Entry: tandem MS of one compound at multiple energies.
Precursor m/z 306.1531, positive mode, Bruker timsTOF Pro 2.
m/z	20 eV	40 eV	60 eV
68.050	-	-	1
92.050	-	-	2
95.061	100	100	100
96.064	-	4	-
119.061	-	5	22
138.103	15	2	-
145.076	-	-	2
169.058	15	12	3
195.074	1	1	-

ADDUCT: [M+H]+
FRAGMENTS: 169.058 C8H7F2N2+, 138.103 C7H12N3+, 119.061 C7H7N2+, 95.061 C5H7N2+
FORMULA: C15H17F2N5
SMILES: CC(NCc1cnn(C)c1)c1nc2ccccc2n1C(F)F
